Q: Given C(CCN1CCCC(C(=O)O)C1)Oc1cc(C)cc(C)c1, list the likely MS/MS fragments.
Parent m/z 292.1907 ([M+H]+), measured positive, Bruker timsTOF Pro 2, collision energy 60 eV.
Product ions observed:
above 30% of base peak: 142.0869 [C7H12NO2+] 105.0702 [C8H9+] 103.0547 [C8H7+] 99.0444 [C5H7O2+] 91.0545 [C7H7+] 79.0547 [C6H7+] 77.0388 [C6H5+]
5-30%: 96.0812 [C6H10N+]
CCS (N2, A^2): 172.1
